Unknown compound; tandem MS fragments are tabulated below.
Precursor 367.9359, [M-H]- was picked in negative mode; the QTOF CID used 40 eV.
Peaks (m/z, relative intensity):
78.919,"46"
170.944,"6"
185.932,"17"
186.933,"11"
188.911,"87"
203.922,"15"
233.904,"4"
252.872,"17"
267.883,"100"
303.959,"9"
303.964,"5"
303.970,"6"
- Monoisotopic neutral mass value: 368.9437
- Which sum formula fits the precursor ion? C11H12BrClNO4S-
- Assigned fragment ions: 267.883 C6H4BrClNO2S-, 188.911 C6H3BrCl-, 78.919 Br-
- Deduce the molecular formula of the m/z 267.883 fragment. C6H4BrClNO2S-
- What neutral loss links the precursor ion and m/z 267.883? C5H8O2
- Marker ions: 78.919 = bromide
- Neutral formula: C11H13BrClNO4S
- How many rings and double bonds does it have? 5
- Notes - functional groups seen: carboxylic acid, sulfonamide, benzene ring, aryl chloride, aryl bromide
- Library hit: (2S)-2-(5-bromo-2-chlorobenzenesulfonamido)-3-methylbutanoic acid
- Candidate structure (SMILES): CC(C)C(NS(=O)(=O)c1cc(Br)ccc1Cl)C(=O)O
